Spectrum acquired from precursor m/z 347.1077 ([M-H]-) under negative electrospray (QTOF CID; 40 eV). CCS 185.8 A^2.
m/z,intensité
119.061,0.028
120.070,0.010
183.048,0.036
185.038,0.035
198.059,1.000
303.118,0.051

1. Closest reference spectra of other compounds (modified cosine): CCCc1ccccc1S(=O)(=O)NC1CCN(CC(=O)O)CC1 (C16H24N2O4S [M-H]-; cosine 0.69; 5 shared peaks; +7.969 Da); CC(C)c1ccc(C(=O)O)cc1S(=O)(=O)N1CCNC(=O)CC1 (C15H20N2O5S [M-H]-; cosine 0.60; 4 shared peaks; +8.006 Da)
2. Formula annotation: C17H20N2O4S
3. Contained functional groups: carboxylic acid; sulfonamide; benzene ring; pyridine
4. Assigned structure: Cc1ccnc(CNS(=O)(=O)c2cc(C(=O)O)ccc2C(C)C)c1
